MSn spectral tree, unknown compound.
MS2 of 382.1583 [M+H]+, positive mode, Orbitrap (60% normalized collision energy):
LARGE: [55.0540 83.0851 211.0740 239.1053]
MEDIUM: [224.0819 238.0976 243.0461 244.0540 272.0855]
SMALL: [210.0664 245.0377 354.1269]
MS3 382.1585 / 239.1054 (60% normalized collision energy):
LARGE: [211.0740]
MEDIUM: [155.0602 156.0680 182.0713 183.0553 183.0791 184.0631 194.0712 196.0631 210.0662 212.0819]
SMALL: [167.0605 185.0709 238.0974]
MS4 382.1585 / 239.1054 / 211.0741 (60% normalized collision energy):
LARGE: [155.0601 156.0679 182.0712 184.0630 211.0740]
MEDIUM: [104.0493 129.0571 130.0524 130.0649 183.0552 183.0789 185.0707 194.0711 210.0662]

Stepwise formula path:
C21H24N3O2S+, minus C7H11OS gives C14H13N3O+, minus C2H4 gives C12H9N3O+
Question: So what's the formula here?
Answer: C21H23N3O2S
Question: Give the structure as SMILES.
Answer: CCN1C(=O)c2cccnc2Sc2cc(NC(=O)C3CCCCC3)ccc21
Question: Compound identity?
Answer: N-(6-ETHYL-5-OXO-5,6-DIHYDROPYRIDO[2,3-B][1,5]BENZOTHIAZEPIN-9-YL)CYCLOHEXANECARBOXAMIDE
